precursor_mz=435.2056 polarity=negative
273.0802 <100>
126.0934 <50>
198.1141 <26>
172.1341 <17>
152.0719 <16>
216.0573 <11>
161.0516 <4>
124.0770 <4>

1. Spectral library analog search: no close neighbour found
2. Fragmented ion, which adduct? [M+HCOO]-
3. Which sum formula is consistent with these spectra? C20H27FN4O3
4. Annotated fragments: 273.0802 C13H10FN4O2-; 198.1141 C10H16NO3-; 172.1341 C9H18NO2-; 161.0516 C9H6FN2-; 152.0719 C8H10NO2-; 126.0934 C7H12NO-; 124.0770 C7H10NO-
5. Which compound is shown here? 3-[(3-ethoxy-1-hydroxy-2,2-dimethylcyclobutyl)methyl]-1-{[3-fluoro-4-(1H-imidazol-1-yl)phenyl]methyl}urea
6. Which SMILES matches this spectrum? CCOC1CC(O)(CNC(=O)NCc2ccc(-n3ccnc3)c(F)c2)C1(C)C
7. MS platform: Bruker timsTOF Pro 2
8. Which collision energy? 40 eV
9. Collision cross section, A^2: 209.6
